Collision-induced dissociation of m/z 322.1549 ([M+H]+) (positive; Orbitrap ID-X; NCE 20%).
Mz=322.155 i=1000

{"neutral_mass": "321.1477", "formula": "C19H19N3O2"}
